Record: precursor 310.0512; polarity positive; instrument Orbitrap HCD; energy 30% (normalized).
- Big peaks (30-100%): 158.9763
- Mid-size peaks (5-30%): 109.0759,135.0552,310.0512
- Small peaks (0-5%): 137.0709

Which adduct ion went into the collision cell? [M+H]+. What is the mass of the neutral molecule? 309.0436. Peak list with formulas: 158.9763 C7H5Cl2+; 135.0552 C7H7N2O+; 109.0759 C6H9N2+. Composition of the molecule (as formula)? C14H13Cl2N3O. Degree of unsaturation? 9. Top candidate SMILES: Cc1ncnc(C(=O)NCc2ccc(Cl)cc2Cl)c1C.
